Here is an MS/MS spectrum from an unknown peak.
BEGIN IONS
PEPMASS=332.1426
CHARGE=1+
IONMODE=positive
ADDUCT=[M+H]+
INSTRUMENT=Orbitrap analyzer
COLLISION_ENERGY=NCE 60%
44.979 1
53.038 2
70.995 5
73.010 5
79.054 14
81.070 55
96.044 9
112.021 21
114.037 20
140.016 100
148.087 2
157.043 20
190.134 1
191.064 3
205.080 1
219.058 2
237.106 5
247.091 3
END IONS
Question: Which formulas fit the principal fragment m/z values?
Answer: 157.043 C6H9N2OS+, 140.016 C6H6NOS+, 114.037 C5H8NS+, 112.021 C5H6NS+, 81.070 C6H9+
Question: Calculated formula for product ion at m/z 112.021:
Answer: C5H6NS+
Question: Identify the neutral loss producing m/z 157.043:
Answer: C11H13NO
Question: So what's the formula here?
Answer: C17H21N3O2S
Question: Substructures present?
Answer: amide, pyridine, thiazole
Question: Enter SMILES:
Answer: C1(Oc2ccccn2)CCC(NC(=O)c2sc(C)nc2C)CC1
